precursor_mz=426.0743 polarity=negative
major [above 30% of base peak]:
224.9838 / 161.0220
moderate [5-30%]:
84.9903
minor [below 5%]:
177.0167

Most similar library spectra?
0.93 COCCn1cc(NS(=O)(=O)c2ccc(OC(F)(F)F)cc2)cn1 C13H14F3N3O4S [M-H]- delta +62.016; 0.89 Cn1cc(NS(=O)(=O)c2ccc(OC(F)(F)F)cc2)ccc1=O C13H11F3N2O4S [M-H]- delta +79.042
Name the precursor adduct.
[M-H]-
Neutral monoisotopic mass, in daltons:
427.0814
Possible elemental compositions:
C18H16F3N3O4S (+0.5 ppm), C26H18ClNOS (+4.2 ppm), C20H17N3O6S (-5.2 ppm); 260 CHNOPSFCl formulas within 10 ppm
Suggest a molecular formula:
C18H16F3N3O4S
Structure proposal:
Cc1c(NS(=O)(=O)c2ccc(OC(F)(F)F)cc2)c(=O)n(-c2ccccc2)n1C
Which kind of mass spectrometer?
Bruker timsTOF Pro 2
Energy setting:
40 eV
Collision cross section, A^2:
194.5
